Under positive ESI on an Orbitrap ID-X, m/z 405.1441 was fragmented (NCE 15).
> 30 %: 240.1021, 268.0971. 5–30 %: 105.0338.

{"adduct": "[M+H]+", "candidate_formulas": "C12H24F3N6O2PS (-0.7 ppm), C11H27Cl2N8O2P (-0.8 ppm), C23H20N2O5 (-1.0 ppm); 83 CHNOPSFCl formulas within 5 ppm", "formula": "C23H20N2O5", "rdbe": "15", "class": "Carboxylic acids and derivatives / Amino acids, peptides, and analogues", "smiles": "O=C(O)c1ccc(NC(=O)C(Cc2ccc(O)cc2)NC(=O)c2ccccc2)cc1", "name": "bentiromide"}
